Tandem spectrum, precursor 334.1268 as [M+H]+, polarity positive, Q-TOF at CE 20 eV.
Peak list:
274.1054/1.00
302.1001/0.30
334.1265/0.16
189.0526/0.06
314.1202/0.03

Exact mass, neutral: 333.1188. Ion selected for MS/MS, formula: C15H19F3NO4+. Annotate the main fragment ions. 302.1001 C14H15F3NO3+; 274.1054 C13H15F3NO2+; 189.0526 C9H8F3O+. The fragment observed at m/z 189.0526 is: C9H8F3O+. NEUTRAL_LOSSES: CH4O (methanol) to 302.1001. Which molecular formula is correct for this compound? C15H18F3NO4. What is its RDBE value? 6. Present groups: amide; alcohol; methoxy; benzene ring; pyrrolidine; trifluoromethyl. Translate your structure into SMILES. c1cccc(C(OC)C(=O)N2CC(O)C(OC)C2)c1C(F)(F)F. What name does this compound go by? rac-1-[(3R,4R)-3-hydroxy-4-methoxypyrrolidin-1-yl]-2-methoxy-2-[2-(trifluoromethyl)phenyl]ethan-1-one.
